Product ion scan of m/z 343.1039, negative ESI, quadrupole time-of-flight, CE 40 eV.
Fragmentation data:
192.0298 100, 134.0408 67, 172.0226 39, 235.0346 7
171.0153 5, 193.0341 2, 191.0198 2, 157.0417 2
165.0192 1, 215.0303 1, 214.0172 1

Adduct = [M-H]-
Formula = C17H17FN4OS
Smiles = Cn1nccc1CCNC(=O)c1cnc(Cc2ccccc2F)s1
